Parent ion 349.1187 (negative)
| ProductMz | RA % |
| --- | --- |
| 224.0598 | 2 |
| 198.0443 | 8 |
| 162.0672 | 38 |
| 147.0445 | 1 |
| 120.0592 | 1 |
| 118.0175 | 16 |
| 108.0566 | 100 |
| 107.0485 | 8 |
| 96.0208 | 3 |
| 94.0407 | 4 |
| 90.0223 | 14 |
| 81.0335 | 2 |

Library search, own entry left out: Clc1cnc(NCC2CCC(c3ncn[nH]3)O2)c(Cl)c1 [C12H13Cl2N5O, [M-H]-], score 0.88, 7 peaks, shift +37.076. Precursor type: [M-H]-. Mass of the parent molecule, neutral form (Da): 350.1258. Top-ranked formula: C15H19ClN6O2. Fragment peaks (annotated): 198.0443 C8H9ClN3O-; 162.0672 C8H8N3O-; 108.0566 C5H6N3-; 94.0407 C4H4N3-; 90.0223 C5H2N2-. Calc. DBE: 9. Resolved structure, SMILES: CN(C)C(=O)c1cnc(NCC2CCC(c3ncn[nH]3)O2)c(Cl)c1. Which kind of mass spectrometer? Bruker timsTOF Pro 2. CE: 60 eV. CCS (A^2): 186.1.
